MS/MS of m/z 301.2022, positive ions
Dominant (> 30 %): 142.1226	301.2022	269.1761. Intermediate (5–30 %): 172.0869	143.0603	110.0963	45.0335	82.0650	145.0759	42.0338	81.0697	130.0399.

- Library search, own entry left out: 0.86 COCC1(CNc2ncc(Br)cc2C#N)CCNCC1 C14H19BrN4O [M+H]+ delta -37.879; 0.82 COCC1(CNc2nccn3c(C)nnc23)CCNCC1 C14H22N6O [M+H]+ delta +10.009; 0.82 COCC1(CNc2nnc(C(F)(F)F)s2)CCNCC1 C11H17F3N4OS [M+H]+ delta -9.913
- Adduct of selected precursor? [M+H]+
- MONOISOTOPIC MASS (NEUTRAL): 300.1950
- Formulas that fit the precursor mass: C17H24N4O (-0.3 ppm), C9H26ClFN8 (-1.2 ppm), C12H24F4N4 (+4.0 ppm), C10H21FN10 (+4.8 ppm); 7 CHNOPSFCl formulas within 5 ppm
- Identify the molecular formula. C17H24N4O
- Main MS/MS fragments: 269.1761 C16H21N4+, 172.0869 C10H10N3+, 145.0759 C9H9N2+, 143.0603 C9H7N2+, 142.1226 C8H16NO+, 110.0963 C7H12N+, 82.0650 C5H8N+, 45.0335 C2H5O+
- From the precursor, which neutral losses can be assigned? CH4O (methanol) to 269.1761
- Output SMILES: COCC1(CNc2nc3ccccc3nc2C)CCNCC1
- MS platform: Orbitrap ID-X, MSn scans merged into one pseudo-MS2
- CE: stepped or merged NCE 20/30/40/60
